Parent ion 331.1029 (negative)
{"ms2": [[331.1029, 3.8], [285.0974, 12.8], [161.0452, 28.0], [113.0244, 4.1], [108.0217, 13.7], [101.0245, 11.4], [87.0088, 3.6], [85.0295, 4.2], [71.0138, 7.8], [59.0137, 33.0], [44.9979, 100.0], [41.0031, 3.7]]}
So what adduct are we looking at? [M+HCOO]-. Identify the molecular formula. C13H18O7. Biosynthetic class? Shikimates and Phenylpropanoids; Phenylpropanoids (C6-C3). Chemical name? Methylarbutin. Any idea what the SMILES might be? c1cc(OC2OC(CO)C(O)C(O)C2O)ccc1OC. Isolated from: Arctostaphylos uva-ursi. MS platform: Orbitrap ID-X, MSn scans merged into one pseudo-MS2. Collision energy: NCE 15/20/40/60 merged.
